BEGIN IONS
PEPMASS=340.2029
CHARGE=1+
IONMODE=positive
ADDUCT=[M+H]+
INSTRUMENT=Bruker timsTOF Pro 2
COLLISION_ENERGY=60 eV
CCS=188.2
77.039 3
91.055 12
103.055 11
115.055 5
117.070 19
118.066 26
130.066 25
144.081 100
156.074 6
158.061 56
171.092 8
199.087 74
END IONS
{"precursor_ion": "C20H26N3O2+", "formula": "C20H25N3O2", "groups": "amide, benzene ring, morpholine, imidazole", "smiles": "Cc1cccc(-c2nc(C(=O)N3CCOCC3CC3CC3)c(C)[nH]2)c1"}
